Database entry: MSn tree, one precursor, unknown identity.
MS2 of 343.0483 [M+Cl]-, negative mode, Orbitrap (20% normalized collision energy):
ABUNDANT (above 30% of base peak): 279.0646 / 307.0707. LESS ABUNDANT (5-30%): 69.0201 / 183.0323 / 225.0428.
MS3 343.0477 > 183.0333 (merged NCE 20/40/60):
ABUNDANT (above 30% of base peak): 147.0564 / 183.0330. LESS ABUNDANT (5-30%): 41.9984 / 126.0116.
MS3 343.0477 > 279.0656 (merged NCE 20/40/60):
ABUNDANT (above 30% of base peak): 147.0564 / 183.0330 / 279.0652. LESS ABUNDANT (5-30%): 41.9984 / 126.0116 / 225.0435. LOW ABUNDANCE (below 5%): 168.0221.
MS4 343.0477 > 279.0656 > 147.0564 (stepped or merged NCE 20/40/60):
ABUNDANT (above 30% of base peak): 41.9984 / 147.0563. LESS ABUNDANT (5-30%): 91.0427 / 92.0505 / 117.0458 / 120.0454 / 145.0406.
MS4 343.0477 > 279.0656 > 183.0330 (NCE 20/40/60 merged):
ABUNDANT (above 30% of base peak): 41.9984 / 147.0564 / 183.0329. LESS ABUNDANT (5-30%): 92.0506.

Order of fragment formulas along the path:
C12H13Cl2N6O2- -(C4H5ClN4O)-> C8H8ClN2O-
1. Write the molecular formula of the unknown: C12H13ClN6O2
2. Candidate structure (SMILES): CNC(=O)c1cc(NC(=O)CCn2cnnn2)ccc1Cl
